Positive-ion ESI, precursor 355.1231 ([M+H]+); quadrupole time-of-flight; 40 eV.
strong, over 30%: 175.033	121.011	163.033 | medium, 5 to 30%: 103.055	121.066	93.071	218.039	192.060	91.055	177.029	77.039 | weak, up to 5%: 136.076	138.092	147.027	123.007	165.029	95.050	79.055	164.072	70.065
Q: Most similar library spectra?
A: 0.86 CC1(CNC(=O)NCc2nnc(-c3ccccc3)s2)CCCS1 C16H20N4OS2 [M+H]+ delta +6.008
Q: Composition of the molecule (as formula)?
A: C18H18N4O2S
Q: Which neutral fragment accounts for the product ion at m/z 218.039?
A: C8H11NO
Q: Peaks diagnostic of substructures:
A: 77.039 = phenyl
Q: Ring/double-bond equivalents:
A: 12
Q: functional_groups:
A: urea; benzene ring; pyrrolidine; furan
Q: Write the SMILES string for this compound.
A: O=C(NCc1nnc(-c2ccccc2)s1)N1CCCC1c1ccco1
Q: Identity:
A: 2-(furan-2-yl)-N-[(5-phenyl-1,3,4-thiadiazol-2-yl)methyl]pyrrolidine-1-carboxamide
